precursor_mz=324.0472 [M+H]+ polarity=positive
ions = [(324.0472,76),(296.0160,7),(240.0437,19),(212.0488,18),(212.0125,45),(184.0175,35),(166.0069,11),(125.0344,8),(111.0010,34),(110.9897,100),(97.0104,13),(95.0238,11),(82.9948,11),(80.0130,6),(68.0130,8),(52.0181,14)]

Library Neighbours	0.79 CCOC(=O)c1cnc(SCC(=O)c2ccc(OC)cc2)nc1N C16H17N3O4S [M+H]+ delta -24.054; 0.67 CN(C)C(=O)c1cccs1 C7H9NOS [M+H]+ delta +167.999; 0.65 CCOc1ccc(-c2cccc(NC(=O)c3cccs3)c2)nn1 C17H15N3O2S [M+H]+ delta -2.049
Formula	C13H13N3O3S2
Precursor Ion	C13H14N3O3S2+
Fragments	240.0437 C9H10N3O3S+, 212.0125 C7H6N3O3S+, 184.0175 C6H6N3O2S+, 111.0010 C4H3N2S+, 110.9897 C5H3OS+
Smiles	CCOC(=O)c1cnc(SCC(=O)c2cccs2)nc1N
Instrument	Orbitrap ID-X, MSn scans merged into one pseudo-MS2
Collision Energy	merged NCE 20/30/40/60
